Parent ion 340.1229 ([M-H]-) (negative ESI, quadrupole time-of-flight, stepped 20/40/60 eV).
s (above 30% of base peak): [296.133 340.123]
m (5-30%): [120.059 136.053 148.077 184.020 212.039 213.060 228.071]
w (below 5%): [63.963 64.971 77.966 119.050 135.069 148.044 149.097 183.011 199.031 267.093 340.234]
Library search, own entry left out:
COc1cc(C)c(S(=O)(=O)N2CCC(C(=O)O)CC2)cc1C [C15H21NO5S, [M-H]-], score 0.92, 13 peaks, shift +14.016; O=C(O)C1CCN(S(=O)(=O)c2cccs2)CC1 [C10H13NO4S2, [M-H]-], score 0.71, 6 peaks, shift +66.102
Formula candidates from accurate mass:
C12H19F4N5S (+1.3 ppm), C16H23NO5S (+1.4 ppm), C12H14F3N9 (-6.6 ppm); 54 CHNOPSFCl formulas within 10 ppm
Neutral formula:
C16H23NO5S
Main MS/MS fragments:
296.133 C15H22NO3S-; 228.071 C10H14NO3S-; 213.060 C10H13O3S-; 212.039 C9H10NO3S-; 120.059 C8H8O-
NEUTRAL_LOSSES:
CO2 (carbon dioxide) to 296.133
Proposed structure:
CCOc1ccc(S(=O)(=O)N2CCC(C(=O)O)CC2)c(C)c1C
